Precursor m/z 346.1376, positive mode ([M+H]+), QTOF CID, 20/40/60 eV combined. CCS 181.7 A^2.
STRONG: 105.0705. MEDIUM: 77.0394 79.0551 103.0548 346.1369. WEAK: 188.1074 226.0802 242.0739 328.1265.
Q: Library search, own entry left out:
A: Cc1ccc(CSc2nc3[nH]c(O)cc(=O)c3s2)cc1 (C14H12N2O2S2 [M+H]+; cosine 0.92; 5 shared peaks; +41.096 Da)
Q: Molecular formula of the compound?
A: C18H17F2N3O2
Q: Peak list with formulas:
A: 328.1265 C18H16F2N3O+; 188.1074 C12H14NO+
Q: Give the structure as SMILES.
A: Cc1ccc(CN2CCC(NC(=O)c3ncc(F)cc3F)C2=O)cc1
